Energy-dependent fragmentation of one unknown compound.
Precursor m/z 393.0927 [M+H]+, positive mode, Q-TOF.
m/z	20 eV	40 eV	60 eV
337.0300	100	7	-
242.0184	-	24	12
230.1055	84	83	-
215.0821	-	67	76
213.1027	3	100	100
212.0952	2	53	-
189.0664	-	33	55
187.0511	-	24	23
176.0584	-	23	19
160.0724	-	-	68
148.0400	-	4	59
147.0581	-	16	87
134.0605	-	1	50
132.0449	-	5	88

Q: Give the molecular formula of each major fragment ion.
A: 337.0300 C13H14BrN4O2+, 242.0184 C10H13BrNO+
Q: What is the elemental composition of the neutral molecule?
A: C17H21BrN4O2
Q: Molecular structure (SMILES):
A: CC1(C)CN(C(=O)c2cn(C(C)(C)C)nn2)c2ccc(Br)cc2O1
